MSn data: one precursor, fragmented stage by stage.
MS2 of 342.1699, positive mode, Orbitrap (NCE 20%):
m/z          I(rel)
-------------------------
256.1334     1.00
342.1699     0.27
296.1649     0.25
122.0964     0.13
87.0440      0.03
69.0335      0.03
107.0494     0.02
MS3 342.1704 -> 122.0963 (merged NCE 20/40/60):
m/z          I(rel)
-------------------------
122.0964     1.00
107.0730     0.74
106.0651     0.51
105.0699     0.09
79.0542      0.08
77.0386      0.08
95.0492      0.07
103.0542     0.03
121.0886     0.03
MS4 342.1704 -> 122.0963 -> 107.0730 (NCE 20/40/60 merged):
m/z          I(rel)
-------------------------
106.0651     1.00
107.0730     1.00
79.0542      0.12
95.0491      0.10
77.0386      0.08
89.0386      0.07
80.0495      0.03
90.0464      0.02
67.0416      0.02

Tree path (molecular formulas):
C20H24NO4+ -(C12H12O4)-> C8H12N+ -(CH3)-> C7H9N+
Question: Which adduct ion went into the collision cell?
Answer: [M+H]+
Question: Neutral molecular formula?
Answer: C20H23NO4
Question: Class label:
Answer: Benzenoids > Benzene and substituted derivatives > Phenoxyacetic acid derivatives
Question: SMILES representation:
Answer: Cc1cc(C)cc(NC(=O)Cc2ccc(OC(C)(C)C(=O)O)cc2)c1
Question: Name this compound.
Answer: Efaproxiral
